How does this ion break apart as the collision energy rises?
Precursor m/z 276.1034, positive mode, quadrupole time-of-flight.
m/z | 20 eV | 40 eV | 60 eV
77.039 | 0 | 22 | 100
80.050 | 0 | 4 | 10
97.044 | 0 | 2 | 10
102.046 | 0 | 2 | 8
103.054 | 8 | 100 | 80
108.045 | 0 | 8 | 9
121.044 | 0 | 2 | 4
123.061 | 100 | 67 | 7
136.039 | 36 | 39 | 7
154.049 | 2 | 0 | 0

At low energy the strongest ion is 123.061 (C8H8F+), but at high energy 77.039 (C6H5+) outgrows it.
Question: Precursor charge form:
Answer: [M+H]+
Question: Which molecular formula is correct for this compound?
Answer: C15H14FNO3
Question: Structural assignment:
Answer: Cc1ccc(C(=O)OCCc2ccc(F)cc2)c(=O)[nH]1
Question: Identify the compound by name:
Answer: 2-(4-fluorophenyl)ethyl 6-methyl-2-oxo-1,2-dihydropyridine-3-carboxylate
